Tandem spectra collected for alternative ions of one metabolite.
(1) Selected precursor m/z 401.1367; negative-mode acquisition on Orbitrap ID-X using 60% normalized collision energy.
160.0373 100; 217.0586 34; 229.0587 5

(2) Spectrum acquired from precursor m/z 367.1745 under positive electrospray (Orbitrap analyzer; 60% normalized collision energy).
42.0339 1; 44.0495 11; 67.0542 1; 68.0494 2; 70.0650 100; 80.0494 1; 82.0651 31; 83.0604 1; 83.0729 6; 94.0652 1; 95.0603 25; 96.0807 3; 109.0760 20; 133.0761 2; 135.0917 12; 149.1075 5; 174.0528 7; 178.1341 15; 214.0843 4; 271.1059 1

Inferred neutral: 366.1673 from 401.1367 as [M+Cl]-, 366.1672 from 367.1745 as [M+H]+
formula: C18H21F3N4O
fragments: from the [M+Cl]- precursor, 160.0373 C7H5F3N-
smiles: O=C(CN1CCCC(c2ccnn2C)C1)Nc1cccc(C(F)(F)F)c1
